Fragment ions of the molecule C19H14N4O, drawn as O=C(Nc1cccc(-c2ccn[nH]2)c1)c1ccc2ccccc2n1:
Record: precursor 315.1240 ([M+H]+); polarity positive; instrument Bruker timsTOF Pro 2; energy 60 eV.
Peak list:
<peak_mz>142.0534 128.0503 116.0506 101.0393 89.0393 77.0395</peak_mz>
<relInt>3 100 7 15 4 4</relInt>
<annotation>"C9H6N2+" "C9H6N+" "" "" "" "C6H5+"</annotation>
